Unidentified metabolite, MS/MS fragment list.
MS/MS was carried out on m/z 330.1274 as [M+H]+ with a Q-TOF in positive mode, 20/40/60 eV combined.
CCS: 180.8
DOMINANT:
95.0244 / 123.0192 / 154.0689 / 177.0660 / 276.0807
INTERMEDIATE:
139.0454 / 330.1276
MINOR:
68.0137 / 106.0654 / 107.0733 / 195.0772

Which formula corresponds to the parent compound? C17H19N3O2S. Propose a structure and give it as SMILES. C1(COc2cnc(C(=O)N(C)c3cccc(SC)c3)cn2)CC1.
